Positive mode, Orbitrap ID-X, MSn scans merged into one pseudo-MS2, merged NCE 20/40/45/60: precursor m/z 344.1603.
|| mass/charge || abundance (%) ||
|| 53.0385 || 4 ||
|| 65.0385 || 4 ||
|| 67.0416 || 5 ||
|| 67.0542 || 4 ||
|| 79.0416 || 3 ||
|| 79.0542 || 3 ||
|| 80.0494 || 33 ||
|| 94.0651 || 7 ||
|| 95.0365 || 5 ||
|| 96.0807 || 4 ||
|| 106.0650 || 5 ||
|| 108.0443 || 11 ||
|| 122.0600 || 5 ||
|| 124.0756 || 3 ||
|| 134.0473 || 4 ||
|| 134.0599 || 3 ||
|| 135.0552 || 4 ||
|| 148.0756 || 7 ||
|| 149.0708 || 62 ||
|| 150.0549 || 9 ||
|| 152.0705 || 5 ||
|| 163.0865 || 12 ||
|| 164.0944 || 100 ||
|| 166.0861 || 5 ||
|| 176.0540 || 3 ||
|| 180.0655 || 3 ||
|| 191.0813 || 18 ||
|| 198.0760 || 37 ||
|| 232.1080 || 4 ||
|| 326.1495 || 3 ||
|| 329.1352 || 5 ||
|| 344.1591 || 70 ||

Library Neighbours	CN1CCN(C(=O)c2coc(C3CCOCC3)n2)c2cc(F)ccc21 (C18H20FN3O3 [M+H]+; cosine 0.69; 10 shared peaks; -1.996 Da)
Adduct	[M+H]+
Candidate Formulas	C18H21N3O4 (-0.5 ppm), C12H30N3O2PS2 (+3.8 ppm), C11H18FN9O3 (+4.0 ppm); 25 CHNOPSFCl formulas within 5 ppm
Formula	C18H21N3O4
Fragments	191.0813 C10H11N2O2+; 164.0944 C9H12N2O+; 163.0865 C9H11N2O+; 149.0708 C8H9N2O+; 80.0494 C5H6N+
Smiles	CN1CCOc2ccc(NC(=O)c3coc(C4CCOCC4)n3)cc21
